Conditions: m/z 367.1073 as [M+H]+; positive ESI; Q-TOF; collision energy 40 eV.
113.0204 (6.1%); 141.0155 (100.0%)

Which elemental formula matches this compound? C18H14F4N2O2. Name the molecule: 1,4-bis(2,4-difluorobenzoyl)piperazine. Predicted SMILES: Fc1cc(F)ccc1C(=O)N1CCN(C(=O)c2ccc(F)cc2F)CC1.
